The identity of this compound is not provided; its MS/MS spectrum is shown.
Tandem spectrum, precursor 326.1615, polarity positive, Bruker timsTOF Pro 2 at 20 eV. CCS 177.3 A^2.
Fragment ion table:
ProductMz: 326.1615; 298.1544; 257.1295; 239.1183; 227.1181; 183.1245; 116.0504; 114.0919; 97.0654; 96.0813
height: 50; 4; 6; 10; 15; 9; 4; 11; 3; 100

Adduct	[M+H]+
Formula	C17H19N5O2
Smiles	N#Cc1ccc(CC(=O)N2CCCC(O)(Cn3ccnn3)C2)cc1
